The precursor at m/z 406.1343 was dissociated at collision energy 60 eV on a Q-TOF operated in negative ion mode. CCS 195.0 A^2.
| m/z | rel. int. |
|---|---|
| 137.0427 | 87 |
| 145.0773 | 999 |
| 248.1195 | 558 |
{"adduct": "[M-H]-", "candidate_formulas": "C21H21N5O2S (0.0 ppm), C12H21N7O9 (+3.7 ppm), C12H22ClN9O5 (-4.1 ppm), C17H24ClF6NO (-8.6 ppm), C18H17N9O3 (-9.5 ppm); 149 CHNOPSFCl formulas within 10 ppm", "formula": "C21H21N5O2S", "smiles": "Cc1ccc(-n2c(SCC(=O)N3CCNC3=O)nnc2-c2ccccc2)cc1C"}
